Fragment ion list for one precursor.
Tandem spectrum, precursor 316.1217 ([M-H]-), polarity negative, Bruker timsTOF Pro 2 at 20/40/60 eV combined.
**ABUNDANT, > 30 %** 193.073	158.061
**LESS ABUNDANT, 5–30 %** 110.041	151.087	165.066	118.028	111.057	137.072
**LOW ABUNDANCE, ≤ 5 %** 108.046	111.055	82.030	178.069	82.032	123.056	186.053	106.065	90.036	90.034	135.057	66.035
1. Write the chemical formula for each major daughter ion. 193.073 C8H9N4O2-, 158.061 C10H8NO-, 110.041 C6H5FN-
2. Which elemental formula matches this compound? C15H16FN5O2
3. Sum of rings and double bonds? 10
4. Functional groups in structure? amide, lactam, benzene ring, aryl fluoride
5. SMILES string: Cc1c(NC(=O)C2CC(=O)N(c3ccccc3F)C2)nnn1C
